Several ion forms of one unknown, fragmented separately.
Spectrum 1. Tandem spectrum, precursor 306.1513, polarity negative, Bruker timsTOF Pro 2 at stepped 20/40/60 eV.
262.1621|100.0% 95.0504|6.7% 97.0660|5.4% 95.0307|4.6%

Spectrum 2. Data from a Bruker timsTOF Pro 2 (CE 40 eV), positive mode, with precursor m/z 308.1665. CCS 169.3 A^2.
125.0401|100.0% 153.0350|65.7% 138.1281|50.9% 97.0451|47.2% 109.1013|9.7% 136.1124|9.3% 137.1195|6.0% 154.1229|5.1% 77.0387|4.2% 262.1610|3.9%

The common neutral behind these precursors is 307.1586 from 306.1513 as [M-H]-; 307.1592 from 308.1665 as [M+H]+.
Predicted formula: C17H22FNO3
Which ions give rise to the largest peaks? from the [M+H]+ precursor, 153.0350 C8H6FO2+, 138.1281 C9H16N+, 125.0401 C7H6FO+, 109.1013 C8H13+, 97.0451 C6H6F+
Can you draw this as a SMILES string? O=C(O)C(c1ccc(F)cc1)N1CCC2(O)CCCCC2C1
